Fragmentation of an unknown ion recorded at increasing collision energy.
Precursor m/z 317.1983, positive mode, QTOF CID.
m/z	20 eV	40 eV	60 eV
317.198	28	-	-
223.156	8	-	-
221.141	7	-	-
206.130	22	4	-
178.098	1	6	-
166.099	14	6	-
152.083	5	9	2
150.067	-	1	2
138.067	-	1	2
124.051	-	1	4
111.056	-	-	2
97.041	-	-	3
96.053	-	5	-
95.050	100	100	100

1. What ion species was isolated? [M+H]+
2. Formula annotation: C17H24N4O2
3. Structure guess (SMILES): CCn1ccnc(N2CCC(NCc3occc3C)CC2)c1=O
